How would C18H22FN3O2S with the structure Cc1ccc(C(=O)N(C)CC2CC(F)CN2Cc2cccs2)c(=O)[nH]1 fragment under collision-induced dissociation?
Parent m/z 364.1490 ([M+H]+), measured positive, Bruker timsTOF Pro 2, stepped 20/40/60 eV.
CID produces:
m/z 364.1495 (I 61) C18H23FN3O2S+ | m/z 346.1395 (I 6) C18H21FN3OS+ | m/z 280.1470 (I 4) | m/z 266.1312 (I 3) | m/z 237.1047 (I 2) C12H17N2OS+ | m/z 198.0757 (I 47) C10H13FNS+ | m/z 167.0825 (I 4) C8H11N2O2+ | m/z 136.0404 (I 11) C7H6NO2+ | m/z 97.0117 (I 100)
